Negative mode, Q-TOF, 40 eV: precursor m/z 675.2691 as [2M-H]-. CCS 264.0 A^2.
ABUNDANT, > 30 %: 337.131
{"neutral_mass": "338.1379", "formula": "C18H18N4O3", "fragments": "337.131 C18H17N4O3-"}
